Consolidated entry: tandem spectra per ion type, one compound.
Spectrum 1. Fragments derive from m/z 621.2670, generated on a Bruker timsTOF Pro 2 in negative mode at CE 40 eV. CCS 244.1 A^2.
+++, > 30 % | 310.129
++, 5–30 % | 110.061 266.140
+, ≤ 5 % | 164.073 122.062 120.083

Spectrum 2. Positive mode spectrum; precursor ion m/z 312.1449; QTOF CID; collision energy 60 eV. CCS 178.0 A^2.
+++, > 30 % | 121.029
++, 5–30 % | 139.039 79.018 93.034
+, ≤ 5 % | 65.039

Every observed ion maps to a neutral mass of 311.1371 from 621.2670 as [2M-H]-; 311.1376 from 312.1449 as [M+H]+.
formula: C15H21NO6
fragments: from the [M+H]+ precursor, 139.039 C7H7O3+, 121.029 C7H5O2+, 93.034 C6H5O+, 79.018 C5H3O+
smiles: Cc1oc(CNC(=O)CCOCC2CCCO2)cc1C(=O)O
